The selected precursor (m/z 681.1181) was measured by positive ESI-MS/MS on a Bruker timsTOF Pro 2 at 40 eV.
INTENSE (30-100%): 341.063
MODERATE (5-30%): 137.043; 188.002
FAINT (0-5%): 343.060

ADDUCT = [2M+H]+
FORMULA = C14H16N2O4S2
FRAGMENTS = 188.002 C6H6NO4S+, 137.043 C8H9S+
SMILES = Cc1oc(S(N)(=O)=O)cc1C(=O)N1CCc2sccc2C1C
